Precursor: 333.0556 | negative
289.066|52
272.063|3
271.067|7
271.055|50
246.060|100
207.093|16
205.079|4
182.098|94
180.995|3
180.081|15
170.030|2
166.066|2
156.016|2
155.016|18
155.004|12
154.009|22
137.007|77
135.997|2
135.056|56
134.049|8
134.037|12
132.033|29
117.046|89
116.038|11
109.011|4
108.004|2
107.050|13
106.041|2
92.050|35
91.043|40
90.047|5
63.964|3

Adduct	[M-H]-
Formula	C15H14N2O5S
Smiles	Cc1ccc(C(=O)O)cc1S(=O)(=O)Nc1ccccc1C(N)=O
Instrument	Bruker timsTOF Pro 2
Collision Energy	40 eV
Ccs	170.9
